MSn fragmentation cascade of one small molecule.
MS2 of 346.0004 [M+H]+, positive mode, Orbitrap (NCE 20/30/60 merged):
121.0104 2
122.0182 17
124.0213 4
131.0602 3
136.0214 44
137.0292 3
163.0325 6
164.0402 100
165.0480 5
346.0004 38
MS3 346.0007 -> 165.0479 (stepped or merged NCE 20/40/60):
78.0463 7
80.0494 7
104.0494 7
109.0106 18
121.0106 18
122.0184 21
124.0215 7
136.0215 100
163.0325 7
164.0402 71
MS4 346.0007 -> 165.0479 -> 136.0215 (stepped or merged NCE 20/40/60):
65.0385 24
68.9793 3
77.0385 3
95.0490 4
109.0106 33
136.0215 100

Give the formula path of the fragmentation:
C15H13BrN3S+ -(C7H4BrN)-> C8H9N2S+ -(CH3N)-> C7H6NS+
formula: C15H12BrN3S
smiles: Cn1c(=NN=Cc2ccc(Br)cc2)sc2ccccc21
